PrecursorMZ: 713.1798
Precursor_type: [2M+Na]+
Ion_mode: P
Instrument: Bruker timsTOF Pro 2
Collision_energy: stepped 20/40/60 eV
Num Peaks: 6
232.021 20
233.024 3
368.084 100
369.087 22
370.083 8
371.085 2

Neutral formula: C17H16FN3O2S
